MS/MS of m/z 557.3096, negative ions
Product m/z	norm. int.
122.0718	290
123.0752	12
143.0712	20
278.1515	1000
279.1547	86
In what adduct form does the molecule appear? [2M-H]-
Mass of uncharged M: 279.1583
Which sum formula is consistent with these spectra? C14H21N3O3
Structure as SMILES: O=C(O)C(CNc1cc(C)nc(C)n1)C1CCOCC1
Which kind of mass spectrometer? Bruker timsTOF Pro 2
Which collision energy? 20/40/60 eV combined
CCS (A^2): 234.9
